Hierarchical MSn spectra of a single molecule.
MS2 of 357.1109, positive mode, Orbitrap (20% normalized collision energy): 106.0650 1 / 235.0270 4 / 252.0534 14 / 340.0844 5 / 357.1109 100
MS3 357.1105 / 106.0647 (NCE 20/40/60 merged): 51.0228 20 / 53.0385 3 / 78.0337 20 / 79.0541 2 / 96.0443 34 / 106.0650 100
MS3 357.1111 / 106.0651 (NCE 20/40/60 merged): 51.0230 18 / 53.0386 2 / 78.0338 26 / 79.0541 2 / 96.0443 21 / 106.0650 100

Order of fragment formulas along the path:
C18H18ClN4O2+, minus C11H10ClN3O2 gives C7H8N+
C18H18ClN4O2+, minus C11H10ClN3O2 gives C7H8N+
Question: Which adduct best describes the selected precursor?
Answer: [M+H]+
Question: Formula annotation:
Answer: C18H17ClN4O2
Question: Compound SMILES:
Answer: COc1cc2c(NC(C)c3ccccn3)c(C(N)=O)cnc2cc1Cl
Question: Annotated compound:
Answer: (R)-7-chloro-6-methoxy-4-((1-(pyridin-2-yl)ethyl)amino)quinoline-3-carboxamide
